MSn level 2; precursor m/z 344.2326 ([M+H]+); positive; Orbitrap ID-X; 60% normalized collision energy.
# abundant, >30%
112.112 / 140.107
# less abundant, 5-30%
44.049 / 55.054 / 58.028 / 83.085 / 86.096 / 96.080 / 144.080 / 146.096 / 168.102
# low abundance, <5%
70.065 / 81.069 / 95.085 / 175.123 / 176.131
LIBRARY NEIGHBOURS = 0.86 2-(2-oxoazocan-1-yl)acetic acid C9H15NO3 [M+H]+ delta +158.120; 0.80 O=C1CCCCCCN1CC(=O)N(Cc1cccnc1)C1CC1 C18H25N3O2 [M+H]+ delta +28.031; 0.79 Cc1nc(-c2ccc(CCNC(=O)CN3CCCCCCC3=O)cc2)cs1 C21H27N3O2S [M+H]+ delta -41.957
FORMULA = C20H29N3O2
SMILES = O=C1CCCCCCN1CC(=O)N1CCCCCC1c1ccncc1
